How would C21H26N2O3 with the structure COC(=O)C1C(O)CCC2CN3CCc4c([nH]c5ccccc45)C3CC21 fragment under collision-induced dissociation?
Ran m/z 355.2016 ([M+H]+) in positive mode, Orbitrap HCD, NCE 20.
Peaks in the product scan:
High (above 30% of base peak): 355.201 [C21H27N2O3+]. Mid (5-30%): 144.081 [C10H10N+]; 212.128 [C11H18NO3+]. Low (below 5%): 224.128 [C12H18NO3+].
